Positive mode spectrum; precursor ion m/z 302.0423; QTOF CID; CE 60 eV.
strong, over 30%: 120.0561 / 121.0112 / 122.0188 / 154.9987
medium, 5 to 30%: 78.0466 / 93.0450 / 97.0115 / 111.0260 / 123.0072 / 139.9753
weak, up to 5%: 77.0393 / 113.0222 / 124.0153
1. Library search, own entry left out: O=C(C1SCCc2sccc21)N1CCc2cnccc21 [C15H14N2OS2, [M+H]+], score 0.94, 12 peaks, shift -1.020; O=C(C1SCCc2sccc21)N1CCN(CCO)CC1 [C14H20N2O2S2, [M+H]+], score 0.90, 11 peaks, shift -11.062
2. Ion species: [M+H]+
3. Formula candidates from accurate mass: C14H11N3OS2 (+2.2 ppm), C19H8FNS (-3.7 ppm), C16H12ClNOS (+7.3 ppm), C8H11ClF3N5S (-8.5 ppm); 61 CHNOPSFCl formulas within 10 ppm
4. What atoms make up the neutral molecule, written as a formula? C14H11N3OS2
5. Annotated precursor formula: C14H12N3OS2+
6. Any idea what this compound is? N-(3-cyanopyridin-4-yl)-4H,6H,7H-thieno[3,2-c]thiopyran-4-carboxamide
7. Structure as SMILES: N#Cc1cnccc1NC(=O)C1SCCc2sccc21
